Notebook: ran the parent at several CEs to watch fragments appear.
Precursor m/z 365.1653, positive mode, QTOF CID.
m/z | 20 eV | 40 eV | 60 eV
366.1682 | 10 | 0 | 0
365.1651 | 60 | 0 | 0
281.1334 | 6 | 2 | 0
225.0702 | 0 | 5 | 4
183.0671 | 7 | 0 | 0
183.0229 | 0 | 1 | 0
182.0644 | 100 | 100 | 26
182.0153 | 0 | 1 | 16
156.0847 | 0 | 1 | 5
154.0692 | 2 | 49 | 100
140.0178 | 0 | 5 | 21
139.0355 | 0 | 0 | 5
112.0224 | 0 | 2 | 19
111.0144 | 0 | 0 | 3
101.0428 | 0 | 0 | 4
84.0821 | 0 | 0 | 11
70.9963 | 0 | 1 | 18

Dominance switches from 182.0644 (C9H12NOS+) to 154.0692 (C8H12NS+) across the collision energy range.
1. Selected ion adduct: [M+H]+
2. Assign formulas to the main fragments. 182.0644 C9H12NOS+; 154.0692 C8H12NS+; 140.0178 C6H6NOS+; 112.0224 C5H6NS+; 84.0821 C5H10N+
3. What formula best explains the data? C17H24N4O3S
4. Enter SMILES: COC1CC(c2nnc(C)o2)N(C(=O)c2sc(CC(C)C)nc2C)C1
